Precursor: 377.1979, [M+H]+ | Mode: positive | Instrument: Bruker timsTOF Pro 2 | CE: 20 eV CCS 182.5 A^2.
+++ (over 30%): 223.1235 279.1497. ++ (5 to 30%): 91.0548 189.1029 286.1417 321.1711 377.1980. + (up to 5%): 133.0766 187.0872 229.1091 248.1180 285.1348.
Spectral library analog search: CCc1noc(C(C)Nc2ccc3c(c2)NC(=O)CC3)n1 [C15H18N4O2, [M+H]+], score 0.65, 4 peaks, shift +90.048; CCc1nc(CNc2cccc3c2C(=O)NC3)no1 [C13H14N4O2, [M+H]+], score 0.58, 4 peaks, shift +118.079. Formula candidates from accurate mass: C22H24N4O2 (+1.9 ppm), C18H29FO7 (+2.4 ppm), C13H27F3N4O5 (-7.3 ppm), C10H30FN8O2PS (-7.4 ppm), C10H21F5N10 (+9.4 ppm); 70 CHNOPSFCl formulas within 10 ppm. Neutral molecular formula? C22H24N4O2. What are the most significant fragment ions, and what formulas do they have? 279.1497 C18H19N2O+; 223.1235 C15H15N2+; 91.0548 C7H7+. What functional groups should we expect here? lactam, aniline nitrogen, benzene ring. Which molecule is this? 1-benzyl-5-[(5-ethyl-1,2,4-oxadiazol-3-yl)methyl]-3-methyl-2,3,4,5-tetrahydro-1H-1,5-benzodiazepin-2-one. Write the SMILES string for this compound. CCc1nc(CN2CC(C)C(=O)N(Cc3ccccc3)c3ccccc32)no1.
